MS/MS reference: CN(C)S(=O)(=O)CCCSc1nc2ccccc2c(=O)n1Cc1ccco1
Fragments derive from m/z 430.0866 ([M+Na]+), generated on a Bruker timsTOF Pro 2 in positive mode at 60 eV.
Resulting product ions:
81.0335 100 C5H5O+
81.0380 17
84.0819 3
97.0102 3
107.0853 4
108.0113 24 C2H6NO2S+
108.0158 4
140.0708 5
144.0819 6
150.0596 13 C5H12NO2S+
167.0220 4 C8H4N2NaO+
183.0486 6
186.0396 3
326.9623 5
350.0783 6
Ion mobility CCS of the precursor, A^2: 183.6
